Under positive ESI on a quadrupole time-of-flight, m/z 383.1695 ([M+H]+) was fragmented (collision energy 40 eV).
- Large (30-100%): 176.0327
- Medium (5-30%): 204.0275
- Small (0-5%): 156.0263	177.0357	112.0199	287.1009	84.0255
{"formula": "C18H21F3N4O2", "smiles": "CCn1cc(C2CCN(C(=O)c3ncccc3OCC(F)(F)F)CC2)cn1"}
